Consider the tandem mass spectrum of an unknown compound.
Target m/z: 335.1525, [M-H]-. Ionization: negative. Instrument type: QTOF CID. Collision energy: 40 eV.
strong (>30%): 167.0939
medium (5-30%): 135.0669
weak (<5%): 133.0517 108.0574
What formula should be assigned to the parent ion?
C19H19N4O2-
Peak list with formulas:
167.0939 C7H11N4O-; 135.0669 C6H7N4-; 133.0517 C6H5N4-
What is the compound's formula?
C19H20N4O2
Which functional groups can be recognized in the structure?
amide; methoxy; benzene ring; pyrrolidine
Resolved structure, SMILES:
COC1CC(c2ncn[nH]2)N(C(=O)Cc2ccc3ccccc3c2)C1
